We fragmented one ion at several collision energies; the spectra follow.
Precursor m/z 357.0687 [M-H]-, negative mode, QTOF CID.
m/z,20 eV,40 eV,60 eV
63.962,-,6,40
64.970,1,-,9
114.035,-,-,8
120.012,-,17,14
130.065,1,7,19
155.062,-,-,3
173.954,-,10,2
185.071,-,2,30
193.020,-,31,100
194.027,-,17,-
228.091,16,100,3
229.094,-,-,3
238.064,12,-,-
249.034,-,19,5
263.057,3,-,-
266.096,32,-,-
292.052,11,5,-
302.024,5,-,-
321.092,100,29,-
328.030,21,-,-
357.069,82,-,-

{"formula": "C15H19ClN2O4S", "smiles": "O=C(NCC1CCCO1)c1ccc(Cl)c(S(=O)(=O)NC2CC2)c1"}
